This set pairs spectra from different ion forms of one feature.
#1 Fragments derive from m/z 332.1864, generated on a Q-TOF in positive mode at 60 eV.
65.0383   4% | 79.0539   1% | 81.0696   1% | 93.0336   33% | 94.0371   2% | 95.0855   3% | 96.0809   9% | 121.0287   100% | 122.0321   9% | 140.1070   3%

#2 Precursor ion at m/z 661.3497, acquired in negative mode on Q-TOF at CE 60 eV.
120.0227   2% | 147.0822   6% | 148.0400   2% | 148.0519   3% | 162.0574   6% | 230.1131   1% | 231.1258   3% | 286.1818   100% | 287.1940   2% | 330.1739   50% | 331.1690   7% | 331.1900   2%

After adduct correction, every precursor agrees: 331.1791 from 332.1864 as [M+H]+, 331.1785 from 661.3497 as [2M-H]-.
FORMULA: C19H25NO4
FRAGMENTS: from the [M+H]+ precursor, 121.0287 C7H5O2+; 96.0809 C6H10N+; 93.0336 C6H5O+; 65.0383 C5H5+
SMILES: O=C(O)CC1CCCN(C(=O)c2ccc(OCC3CC3)cc2)CC1
